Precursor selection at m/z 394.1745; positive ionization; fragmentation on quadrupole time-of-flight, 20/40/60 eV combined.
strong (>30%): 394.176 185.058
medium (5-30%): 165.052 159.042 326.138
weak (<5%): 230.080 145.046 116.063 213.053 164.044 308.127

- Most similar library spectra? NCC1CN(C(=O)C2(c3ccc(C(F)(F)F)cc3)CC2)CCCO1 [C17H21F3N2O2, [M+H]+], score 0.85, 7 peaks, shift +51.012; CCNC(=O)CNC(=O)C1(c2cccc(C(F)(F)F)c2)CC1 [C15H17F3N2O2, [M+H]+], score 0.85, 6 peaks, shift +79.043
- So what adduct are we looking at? [M+H]+
- Determine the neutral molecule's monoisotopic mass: 393.1664
- Predicted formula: C20H22F3N3O2
- Which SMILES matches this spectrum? O=C(NC1CC(Cn2ccnc2)CC1O)C1(c2cccc(C(F)(F)F)c2)CC1
